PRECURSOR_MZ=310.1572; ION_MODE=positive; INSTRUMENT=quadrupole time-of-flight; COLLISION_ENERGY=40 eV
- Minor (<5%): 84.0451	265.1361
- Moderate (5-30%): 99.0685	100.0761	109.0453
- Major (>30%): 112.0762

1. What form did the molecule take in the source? [M+H]+
2. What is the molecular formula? C15H20FN3O3
3. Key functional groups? amide, tertiary amine, benzene ring, morpholine, aryl fluoride
4. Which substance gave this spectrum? (2R,3S)-4-({[(4-fluorophenyl)methyl]carbamoyl}methyl)-2-methylmorpholine-3-carboxamide
5. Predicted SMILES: CC1OCCN(CC(=O)NCc2ccc(F)cc2)C1C(N)=O
